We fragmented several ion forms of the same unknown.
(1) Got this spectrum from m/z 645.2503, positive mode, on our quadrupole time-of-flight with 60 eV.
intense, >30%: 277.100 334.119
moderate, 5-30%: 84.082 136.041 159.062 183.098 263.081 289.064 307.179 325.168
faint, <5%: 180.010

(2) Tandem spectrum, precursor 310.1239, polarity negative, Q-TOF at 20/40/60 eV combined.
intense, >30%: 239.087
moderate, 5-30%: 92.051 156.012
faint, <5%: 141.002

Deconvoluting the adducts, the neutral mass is 311.1305 from 645.2503 as [2M+Na]+; 311.1312 from 310.1239 as [M-H]-.
{"formula": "C14H21N3O3S", "fragments": "from the [2M+Na]+ precursor, 334.119 C14H21N3NaO3S+, 180.010 C6H7NNaO2S+, 136.041 C4H10NO2S+, 84.082 C5H10N+", "smiles": "CCNC(=O)N1CCCC(NS(=O)(=O)c2ccccc2)C1"}
